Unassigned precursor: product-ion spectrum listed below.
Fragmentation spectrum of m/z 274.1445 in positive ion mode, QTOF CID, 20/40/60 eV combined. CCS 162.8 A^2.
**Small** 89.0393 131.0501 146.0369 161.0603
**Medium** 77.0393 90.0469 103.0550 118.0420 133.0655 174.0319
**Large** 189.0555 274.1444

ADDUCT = [M+H]+
FORMULA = C16H19NO3
SMILES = CCC1CN(C(=O)c2oc3c(OC)cccc3c2C)C1
NAME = 3-ethyl-1-(7-methoxy-3-methyl-1-benzofuran-2-carbonyl)azetidine
